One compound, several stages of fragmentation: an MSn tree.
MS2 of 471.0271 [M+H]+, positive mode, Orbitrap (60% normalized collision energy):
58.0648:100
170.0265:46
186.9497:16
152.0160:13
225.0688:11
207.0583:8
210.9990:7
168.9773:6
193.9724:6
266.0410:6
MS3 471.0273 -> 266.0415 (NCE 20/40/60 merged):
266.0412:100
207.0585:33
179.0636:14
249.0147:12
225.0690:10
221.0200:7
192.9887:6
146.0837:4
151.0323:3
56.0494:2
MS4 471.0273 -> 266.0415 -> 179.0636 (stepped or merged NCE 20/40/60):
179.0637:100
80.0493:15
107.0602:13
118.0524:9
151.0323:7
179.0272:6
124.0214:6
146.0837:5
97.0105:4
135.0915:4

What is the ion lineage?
C16H20BrN6O2S2+ -(C5H8BrN3O)-> C11H12N3OS2+ -(C2HNOS)-> C9H11N2S+
Which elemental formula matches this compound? C16H19BrN6O2S2. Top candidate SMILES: CCN1CCc2c(sc(NC(=S)NC(=O)c3c(Br)cnn3C)c2C(N)=O)C1.
